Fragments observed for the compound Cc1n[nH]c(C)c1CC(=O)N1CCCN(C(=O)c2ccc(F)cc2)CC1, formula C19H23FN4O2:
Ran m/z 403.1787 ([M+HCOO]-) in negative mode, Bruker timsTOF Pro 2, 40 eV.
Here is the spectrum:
107.0615 7 C6H7N2-
138.0356 11 C7H5FNO-
164.0518 14 C9H7FNO-
193.0780 8 C10H10FN2O-
194.0811 10
219.0966 5
221.1091 40 C12H14FN2O-
357.1734 100 C19H22FN4O2-
